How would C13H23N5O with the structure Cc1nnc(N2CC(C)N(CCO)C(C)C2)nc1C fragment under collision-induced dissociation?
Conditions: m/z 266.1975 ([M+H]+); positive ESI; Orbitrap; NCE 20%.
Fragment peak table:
102.091 ... 9
165.114 ... 84
205.145 ... 21
207.161 ... 2
208.156 ... 3
266.198 ... 100
